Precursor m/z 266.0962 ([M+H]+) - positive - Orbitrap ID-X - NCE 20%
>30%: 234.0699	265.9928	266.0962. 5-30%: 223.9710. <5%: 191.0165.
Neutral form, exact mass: 265.0885. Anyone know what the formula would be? C12H15N3O2S.
